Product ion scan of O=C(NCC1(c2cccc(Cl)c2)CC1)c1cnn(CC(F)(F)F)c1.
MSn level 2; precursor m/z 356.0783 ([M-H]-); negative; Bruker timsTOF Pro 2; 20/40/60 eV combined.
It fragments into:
# mz	Intensity	Ion
356.079	1.00	C16H14ClF3N3O-
329.066	0.09	C15H13ClF3N2O-
149.033	0.18	C5H4F3N2-
129.027	0.49	C5H3F2N2-
109.021	0.52	C5H2FN2-
102.017	0.02
82.009	0.09
68.995	0.02	CF3-
Collision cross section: 185.6
